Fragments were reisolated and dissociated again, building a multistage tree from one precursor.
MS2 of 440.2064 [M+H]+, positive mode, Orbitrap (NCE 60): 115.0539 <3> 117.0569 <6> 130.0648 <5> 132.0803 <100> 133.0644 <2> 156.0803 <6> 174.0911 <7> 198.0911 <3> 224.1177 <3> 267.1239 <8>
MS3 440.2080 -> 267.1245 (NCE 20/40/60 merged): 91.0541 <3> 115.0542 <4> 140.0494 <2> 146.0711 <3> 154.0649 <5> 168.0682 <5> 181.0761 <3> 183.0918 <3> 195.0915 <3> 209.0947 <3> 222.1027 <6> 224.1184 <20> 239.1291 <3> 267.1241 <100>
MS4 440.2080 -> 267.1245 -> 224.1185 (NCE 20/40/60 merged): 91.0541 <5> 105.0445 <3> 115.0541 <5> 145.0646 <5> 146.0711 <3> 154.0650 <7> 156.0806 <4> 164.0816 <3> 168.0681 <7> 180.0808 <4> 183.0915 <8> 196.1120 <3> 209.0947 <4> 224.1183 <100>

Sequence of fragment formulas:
C26H26N5O2+ -(C11H11NO)-> C15H15N4O+ -(CHNO)-> C14H14N3+
Formula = C26H25N5O2
Smiles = c12ccccc1N(C(C)=O)CCC2NC(=O)c1cc(-c2ccccc2)nc2c1c(C)nn2C
